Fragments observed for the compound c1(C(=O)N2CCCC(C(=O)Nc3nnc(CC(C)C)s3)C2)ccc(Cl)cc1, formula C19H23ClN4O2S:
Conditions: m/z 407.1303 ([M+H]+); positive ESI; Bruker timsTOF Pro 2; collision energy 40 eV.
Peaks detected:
110.9998[3] (C6H4Cl+)
138.9950[100] (C7H4ClO+)
158.0754[14] (C6H12N3S+)
222.0686[13] (C12H13ClNO+)
250.0635[4] (C13H13ClNO2+)
Ion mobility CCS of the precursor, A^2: 199.3
